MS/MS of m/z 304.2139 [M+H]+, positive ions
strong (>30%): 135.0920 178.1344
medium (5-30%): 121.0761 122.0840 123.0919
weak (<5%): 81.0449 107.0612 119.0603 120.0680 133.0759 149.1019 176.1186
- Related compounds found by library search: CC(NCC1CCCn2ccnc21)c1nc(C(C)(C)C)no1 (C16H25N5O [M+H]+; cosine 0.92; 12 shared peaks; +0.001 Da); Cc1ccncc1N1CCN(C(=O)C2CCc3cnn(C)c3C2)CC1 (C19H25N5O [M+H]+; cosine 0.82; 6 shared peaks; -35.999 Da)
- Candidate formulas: C16H25N5O (+2.4 ppm), C15H30ClN3O (-3.7 ppm), C11H25F4N5 (+6.6 ppm), C15H29NO5 (+6.8 ppm); 8 CHNOPSFCl formulas within 10 ppm
- What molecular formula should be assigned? C16H25N5O
- Peak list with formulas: 178.1344 C10H16N3+; 135.0920 C8H11N2+; 123.0919 C7H11N2+; 122.0840 C7H10N2+; 121.0761 C7H9N2+
- Structure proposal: CCCCc1noc(C(C)NCC2CCCn3ccnc32)n1
- What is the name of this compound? [1-(3-butyl-1,2,4-oxadiazol-5-yl)ethyl]({5H,6H,7H,8H-imidazo[1,2-a]pyridin-8-yl}methyl)amine
- Instrument: Bruker timsTOF Pro 2
- Which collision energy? 40 eV
- Collision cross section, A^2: 173.8
